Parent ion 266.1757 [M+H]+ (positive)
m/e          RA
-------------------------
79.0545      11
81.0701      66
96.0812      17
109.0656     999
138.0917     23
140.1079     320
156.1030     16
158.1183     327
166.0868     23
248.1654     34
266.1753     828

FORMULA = C15H23NO3
FRAGMENTS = 248.1654 C15H22NO2+, 158.1183 C8H16NO2+, 140.1079 C8H14NO+, 109.0656 C7H9O+, 81.0701 C6H9+
SMILES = O=C(O)CCC1CCCN(C(=O)C2C3CCCC32)C1
INSTRUMENT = Bruker timsTOF Pro 2
COLLISION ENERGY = 20 eV
CCS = 161.5
